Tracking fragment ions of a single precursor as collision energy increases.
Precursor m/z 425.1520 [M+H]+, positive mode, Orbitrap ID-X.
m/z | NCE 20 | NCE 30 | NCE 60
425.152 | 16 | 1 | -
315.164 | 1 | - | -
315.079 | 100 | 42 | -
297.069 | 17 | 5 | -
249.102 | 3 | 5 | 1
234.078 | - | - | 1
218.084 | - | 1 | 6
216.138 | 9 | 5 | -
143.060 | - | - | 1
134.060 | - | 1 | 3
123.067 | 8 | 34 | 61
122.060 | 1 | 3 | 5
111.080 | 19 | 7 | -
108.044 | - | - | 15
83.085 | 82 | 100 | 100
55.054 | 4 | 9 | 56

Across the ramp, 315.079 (C16H15N2O3S+) is the base peak at the low end and 83.085 (C6H11+) at the high end.
Fragments	315.079 C16H15N2O3S+, 297.069 C16H13N2O2S+, 123.067 C7H9NO+, 111.080 C7H11O+, 83.085 C6H11+, 55.054 C4H7+
Formula	C23H24N2O4S
Smiles	COc1ccc(N(C(=O)C2CCCCC2)S(=O)(=O)c2cccc3cccnc23)cc1
